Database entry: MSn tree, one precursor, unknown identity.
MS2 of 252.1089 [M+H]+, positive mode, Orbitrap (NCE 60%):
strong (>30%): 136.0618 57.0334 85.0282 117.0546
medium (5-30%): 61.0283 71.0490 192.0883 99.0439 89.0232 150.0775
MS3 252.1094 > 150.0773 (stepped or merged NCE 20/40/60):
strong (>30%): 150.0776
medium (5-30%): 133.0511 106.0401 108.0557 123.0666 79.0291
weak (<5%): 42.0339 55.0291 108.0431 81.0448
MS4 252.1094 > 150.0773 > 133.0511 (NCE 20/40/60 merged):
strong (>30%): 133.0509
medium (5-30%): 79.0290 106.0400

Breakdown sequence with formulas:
C10H14N5O3+ -(C4H6O3)-> C6H8N5+ -(H3N)-> C6H5N4+
FORMULA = C10H13N5O3
CLASS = Purines and purine derivatives
SMILES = COC(=O)C(O)CCn1cnc2c(N)ncnc21
